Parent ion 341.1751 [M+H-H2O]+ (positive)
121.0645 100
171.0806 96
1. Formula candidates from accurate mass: C21H26O5 (+1.0 ppm), C11H24F2N6O5 (+2.1 ppm), C22H22N4O (-2.7 ppm), C15H27N4O4P (+3.9 ppm); 29 CHNOPSFCl formulas within 5 ppm
2. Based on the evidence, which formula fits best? C21H26O5
3. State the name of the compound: prednisone
4. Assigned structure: CC12C=CC(=O)C=C1CCC1C2C(=O)CC2(C)C1CCC2(O)C(=O)CO
5. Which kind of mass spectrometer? Orbitrap ID-X
6. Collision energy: 60% (normalized)
